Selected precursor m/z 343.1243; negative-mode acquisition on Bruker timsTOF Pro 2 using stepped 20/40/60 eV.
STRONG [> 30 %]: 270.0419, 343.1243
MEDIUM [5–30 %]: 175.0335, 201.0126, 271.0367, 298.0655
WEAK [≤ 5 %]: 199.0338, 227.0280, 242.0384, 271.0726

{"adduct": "[M-H]-", "neutral_mass": "344.1307", "formula": "C17H20N4O2S", "precursor_ion": "C17H19N4O2S-", "neutral_losses": "C2H7N (dimethylamine or ethylamine) to 298.0655", "smiles": "CN(C)C(=O)C1CCCN1C(=O)Nc1cc(-c2ccccc2)ns1"}
